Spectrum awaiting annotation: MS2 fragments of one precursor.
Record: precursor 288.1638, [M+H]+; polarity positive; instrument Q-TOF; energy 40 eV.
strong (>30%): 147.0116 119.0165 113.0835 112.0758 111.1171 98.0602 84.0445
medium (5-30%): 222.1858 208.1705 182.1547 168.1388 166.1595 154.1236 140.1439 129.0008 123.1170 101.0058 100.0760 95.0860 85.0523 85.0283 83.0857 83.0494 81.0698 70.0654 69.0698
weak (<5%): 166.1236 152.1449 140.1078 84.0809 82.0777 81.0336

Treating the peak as [M+H]+ leaves a neutral of 288.1638 - 1.0073 = 287.1565 Da.
12 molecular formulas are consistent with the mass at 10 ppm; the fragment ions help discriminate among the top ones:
C12H19F2N5O +2.6 ppm, 87%
C14H25NO3S +3.5 ppm, 99%
C9H23F2N5OS -9.1 ppm, 34%
C11H21N5O4 -9.9 ppm, 74%
Result: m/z 222.1858 explained (C14H24NO+, C14H25NO3S); not explained (C12H19F2N5O).
C14H25NO3S was retained as the molecular formula: +3.5 ppm, RDBE 3, best fragment agreement.
Sub-formulas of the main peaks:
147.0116 C5H7O3S+, loss of C9H19N
119.0165 C4H7O2S+, loss of C10H19NO
113.0835 C6H11NO+, loss of C8H15O2S
112.0758 C6H10NO+, loss of C8H16O2S
111.1171 C8H15+, loss of C6H11NO3S
98.0602 C5H8NO+, loss of C9H18O2S
84.0445 C4H6NO+, loss of C10H20O2S
We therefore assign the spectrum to CC1(CNC(=O)CC2CS(=O)(=O)C2)CCCCCC1, a compound of formula C14H25NO3S.
